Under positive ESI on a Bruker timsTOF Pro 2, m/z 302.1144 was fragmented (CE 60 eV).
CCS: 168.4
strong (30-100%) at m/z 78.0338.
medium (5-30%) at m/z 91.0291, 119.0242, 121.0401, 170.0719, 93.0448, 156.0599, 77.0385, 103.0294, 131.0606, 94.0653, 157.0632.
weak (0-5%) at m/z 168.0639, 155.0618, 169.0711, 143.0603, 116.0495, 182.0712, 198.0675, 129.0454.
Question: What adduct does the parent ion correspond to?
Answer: [M+H]+
Question: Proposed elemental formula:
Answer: C15H15N3O4
Question: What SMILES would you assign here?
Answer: COC(=O)c1ncccc1NC(=O)c1noc2c1CCCC2
